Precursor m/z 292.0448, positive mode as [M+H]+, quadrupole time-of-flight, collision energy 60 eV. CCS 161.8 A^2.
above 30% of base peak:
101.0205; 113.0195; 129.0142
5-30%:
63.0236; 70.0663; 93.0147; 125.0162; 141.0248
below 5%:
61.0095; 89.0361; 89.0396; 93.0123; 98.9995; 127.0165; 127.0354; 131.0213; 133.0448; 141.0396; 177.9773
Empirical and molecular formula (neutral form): C11H11F2NO4S
Which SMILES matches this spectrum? O=C(O)C1CCCN1S(=O)(=O)c1c(F)cccc1F
